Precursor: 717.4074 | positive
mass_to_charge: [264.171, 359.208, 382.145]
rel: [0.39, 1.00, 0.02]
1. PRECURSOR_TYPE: [2M+H]+
2. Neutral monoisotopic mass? 358.2005
3. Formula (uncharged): C19H26N4O3
4. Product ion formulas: 359.208 C19H27N4O3+; 264.171 C14H22N3O2+
5. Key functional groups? amide, methoxy, pyridine, pyrrolidine, pyrazole
6. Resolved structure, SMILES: COC1CC(COc2cccnc2)N(C(=O)c2cnn(C(C)C)c2C)C1
7. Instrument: Bruker timsTOF Pro 2
8. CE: 20 eV
9. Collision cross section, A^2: 262.1
